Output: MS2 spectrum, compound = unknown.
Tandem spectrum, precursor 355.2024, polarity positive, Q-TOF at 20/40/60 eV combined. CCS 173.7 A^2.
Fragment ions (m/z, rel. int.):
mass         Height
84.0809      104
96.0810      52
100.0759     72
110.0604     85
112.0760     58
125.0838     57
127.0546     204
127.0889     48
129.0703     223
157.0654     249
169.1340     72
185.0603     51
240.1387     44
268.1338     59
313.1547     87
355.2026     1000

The [M+H]+ assignment implies a neutral mass of 355.2024 - 1.0073 = 354.1951 Da.
Mass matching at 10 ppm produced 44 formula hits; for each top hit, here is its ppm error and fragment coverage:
C14H26N8OS +0.3 ppm, 94%
C21H26N2O3 +2.2 ppm, 97%
C15H27N6O2P +5.1 ppm, 93%
The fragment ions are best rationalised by C21H26N2O3 (delta +2.2 ppm, RDBE 10).
Assign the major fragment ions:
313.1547 C18H21N2O3+, loss of C3H6
157.0654 C11H9O+, loss of C10H18N2O2
129.0703 C10H9+, loss of C11H18N2O3
127.0546 C10H7+, loss of C11H20N2O3
84.0809 C5H10N+, loss of C16H17NO3
Hence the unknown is CC1CN(C(=O)COc2ccc3ccccc3c2)CC1N1CCOCC1, corresponding to C21H26N2O3.
